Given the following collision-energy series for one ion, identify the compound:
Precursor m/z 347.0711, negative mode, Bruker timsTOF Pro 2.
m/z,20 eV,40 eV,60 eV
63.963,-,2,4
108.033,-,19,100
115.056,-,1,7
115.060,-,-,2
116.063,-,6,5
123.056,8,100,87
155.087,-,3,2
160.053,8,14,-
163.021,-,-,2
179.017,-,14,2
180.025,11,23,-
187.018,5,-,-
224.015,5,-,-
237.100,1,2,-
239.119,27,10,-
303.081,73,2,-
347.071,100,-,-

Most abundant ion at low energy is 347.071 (C16H15N2O5S-); at high energy it is 108.033 (C5H4N2O-).
adduct	[M-H]-
fragments	303.081 C15H15N2O3S-, 180.025 C9H8O2S-, 179.017 C9H7O2S-, 160.053 C10H8O2-, 123.056 C6H7N2O-, 108.033 C5H4N2O-
formula	C16H16N2O5S
smiles	Cn1cccc(NS(=O)(=O)c2cc(C(=O)O)cc3c2CCC3)c1=O
